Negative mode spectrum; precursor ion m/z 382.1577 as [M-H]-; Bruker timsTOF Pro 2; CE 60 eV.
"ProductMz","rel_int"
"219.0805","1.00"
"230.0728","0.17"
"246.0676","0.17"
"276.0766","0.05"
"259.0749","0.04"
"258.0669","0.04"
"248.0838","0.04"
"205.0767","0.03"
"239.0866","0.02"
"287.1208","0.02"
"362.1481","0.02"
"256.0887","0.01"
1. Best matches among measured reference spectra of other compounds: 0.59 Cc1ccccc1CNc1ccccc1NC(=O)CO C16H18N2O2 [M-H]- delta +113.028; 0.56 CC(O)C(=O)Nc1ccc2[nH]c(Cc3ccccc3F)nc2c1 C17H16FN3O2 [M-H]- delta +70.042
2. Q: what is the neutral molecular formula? C21H22FN3O3
3. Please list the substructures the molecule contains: amide; methoxy; benzene ring; imidazole; aryl fluoride
4. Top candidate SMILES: COC(C(=O)Nc1ccc2[nH]c(Cc3ccccc3F)nc2c1)C1CCOC1
5. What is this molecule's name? N-{2-[(2-fluorophenyl)methyl]-1H-1,3-benzodiazol-5-yl}-2-methoxy-2-(oxolan-3-yl)acetamide
